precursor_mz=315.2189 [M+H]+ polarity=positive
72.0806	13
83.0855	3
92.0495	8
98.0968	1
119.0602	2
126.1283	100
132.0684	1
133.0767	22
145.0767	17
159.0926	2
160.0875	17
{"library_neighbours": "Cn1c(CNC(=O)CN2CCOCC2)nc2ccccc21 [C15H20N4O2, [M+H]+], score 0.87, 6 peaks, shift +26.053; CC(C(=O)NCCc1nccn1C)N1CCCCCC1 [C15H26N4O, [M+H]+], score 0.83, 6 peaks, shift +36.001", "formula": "C18H26N4O", "precursor_ion": "C18H27N4O+", "groups": "amide; tertiary amine; benzene ring; imidazole", "smiles": "O=C(NCc1nc2ccccc2n1C)C(C)N1CCCCCC1", "instrument": "Bruker timsTOF Pro 2", "collision_energy": "60 eV", "ccs": "179.4"}
